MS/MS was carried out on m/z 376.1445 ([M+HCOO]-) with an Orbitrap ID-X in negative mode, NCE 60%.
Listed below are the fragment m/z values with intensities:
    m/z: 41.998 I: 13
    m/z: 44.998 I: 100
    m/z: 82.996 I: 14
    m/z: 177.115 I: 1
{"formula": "C16H21N5OS", "fragments": "82.996 C4H3S-, 41.998 CNO-", "groups": "amide, pyrrolidine, thiophene, pyrimidine", "smiles": "c1ccc(C(=O)NCCNc2cc(N3CCCC3)nc(C)n2)s1"}
